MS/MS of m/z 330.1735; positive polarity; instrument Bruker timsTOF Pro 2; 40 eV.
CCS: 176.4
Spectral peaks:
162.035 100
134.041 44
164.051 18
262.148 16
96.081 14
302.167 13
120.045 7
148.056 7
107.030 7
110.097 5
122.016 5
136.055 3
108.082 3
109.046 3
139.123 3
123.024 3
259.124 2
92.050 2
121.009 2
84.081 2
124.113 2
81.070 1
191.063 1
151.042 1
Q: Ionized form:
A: [M+H]+
Q: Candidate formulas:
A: C9H22ClF2N9 (+2.3 ppm), C17H20FN5O (+3.1 ppm), C20H19N5 (+6.6 ppm), C14H30ClFNO2P (-7.4 ppm); 33 CHNOPSFCl formulas within 10 ppm
Q: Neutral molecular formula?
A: C17H20FN5O
Q: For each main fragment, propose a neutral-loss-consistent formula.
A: 262.148 C13H17FN5+; 164.051 C9H7FNO+; 162.035 C9H5FNO+; 148.056 C9H7FN+; 134.041 C8H5FN+; 110.097 C7H12N+; 107.030 C7H4F+; 96.081 C6H10N+
Q: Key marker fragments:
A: 109.046 = fluorobenzyl
Q: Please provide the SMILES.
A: c1cn(-c2ccc(F)c(C(=O)N3CC4CN(C)CC4(C)C3)c2)nn1
